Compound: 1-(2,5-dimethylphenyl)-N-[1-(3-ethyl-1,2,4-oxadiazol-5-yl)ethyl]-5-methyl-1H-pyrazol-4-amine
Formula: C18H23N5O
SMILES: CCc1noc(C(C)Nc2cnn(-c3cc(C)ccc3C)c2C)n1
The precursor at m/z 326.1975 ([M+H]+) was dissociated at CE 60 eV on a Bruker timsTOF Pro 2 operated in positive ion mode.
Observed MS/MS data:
77.039|38 [C6H5+], 79.054|43, 103.055|34 [C8H7+],
105.070|100 [C8H9+], 107.061|30 [C6H7N2+], 131.073|31,
144.080|24, 146.096|31
